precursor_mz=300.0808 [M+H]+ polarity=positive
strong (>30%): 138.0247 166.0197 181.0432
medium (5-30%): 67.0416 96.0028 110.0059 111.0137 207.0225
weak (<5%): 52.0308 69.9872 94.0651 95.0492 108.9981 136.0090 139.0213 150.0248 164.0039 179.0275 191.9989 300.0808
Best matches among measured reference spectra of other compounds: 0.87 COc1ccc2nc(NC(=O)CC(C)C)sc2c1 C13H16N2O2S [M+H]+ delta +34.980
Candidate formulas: C10H16F2NO5P (+0.4 ppm), C9H19Cl2N5S (-1.0 ppm), C6H13F4N3O6 (-1.8 ppm), C15H13N3O2S (+2.3 ppm), C13H18NO3PS (-3.3 ppm); 23 CHNOPSFCl formulas within 5 ppm
Which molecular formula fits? C15H13N3O2S
Peak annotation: 207.0225 C9H7N2O2S+, 191.9989 C8H4N2O2S+, 181.0432 C8H9N2OS+, 166.0197 C7H6N2OS+, 138.0247 C6H6N2S+
Identity: Frentizole
Tentative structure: COc1ccc2nc(NC(=O)Nc3ccccc3)sc2c1
Which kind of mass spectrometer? Orbitrap ID-X, MSn scans merged into one pseudo-MS2
CE: stepped or merged NCE 20/30/40/60
